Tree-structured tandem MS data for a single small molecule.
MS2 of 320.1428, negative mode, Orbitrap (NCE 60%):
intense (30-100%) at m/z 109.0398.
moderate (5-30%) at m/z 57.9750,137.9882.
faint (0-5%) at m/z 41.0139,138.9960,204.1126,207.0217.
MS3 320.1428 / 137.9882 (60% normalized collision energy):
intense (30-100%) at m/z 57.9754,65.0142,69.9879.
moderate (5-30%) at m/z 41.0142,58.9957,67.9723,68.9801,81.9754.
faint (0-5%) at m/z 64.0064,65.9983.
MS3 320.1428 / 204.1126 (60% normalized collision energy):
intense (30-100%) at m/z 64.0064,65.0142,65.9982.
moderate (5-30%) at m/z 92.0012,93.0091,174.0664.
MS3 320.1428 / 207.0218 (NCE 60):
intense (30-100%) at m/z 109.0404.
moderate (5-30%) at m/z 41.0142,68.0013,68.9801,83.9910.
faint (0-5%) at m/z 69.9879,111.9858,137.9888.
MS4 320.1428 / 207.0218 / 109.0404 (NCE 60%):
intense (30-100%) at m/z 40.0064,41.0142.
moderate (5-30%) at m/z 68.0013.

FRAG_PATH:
C16H22N3O2S-, minus C11H20NO gives C5H2N2OS-
C16H22N3O2S-, minus C7H15N gives C9H7N2O2S-
Adduct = [M-H]-
Formula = C16H23N3O2S
Smiles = CCC1CCCCN1C(=O)Cc1csc(NC(=O)C2CC2)n1
